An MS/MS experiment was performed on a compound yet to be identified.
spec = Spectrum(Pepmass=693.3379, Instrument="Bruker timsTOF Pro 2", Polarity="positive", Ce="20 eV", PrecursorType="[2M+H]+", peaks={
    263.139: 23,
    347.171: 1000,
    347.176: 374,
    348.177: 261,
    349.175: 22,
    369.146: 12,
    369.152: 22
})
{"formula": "C17H22N4O4", "smiles": "COc1ccccc1OCC(=O)N1CCN(Cc2noc(C)n2)CC1", "name": "2-(2-methoxyphenoxy)-1-{4-[(5-methyl-1,2,4-oxadiazol-3-yl)methyl]piperazin-1-yl}ethan-1-one"}
